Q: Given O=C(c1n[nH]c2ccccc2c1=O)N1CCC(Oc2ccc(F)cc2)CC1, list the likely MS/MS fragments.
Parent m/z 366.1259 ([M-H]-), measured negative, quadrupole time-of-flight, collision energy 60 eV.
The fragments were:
strong (>30%): 111.025
medium (5-30%): 91.018 116.037 145.041 200.046
weak (<5%): 158.048 254.094
Collision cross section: 280.1
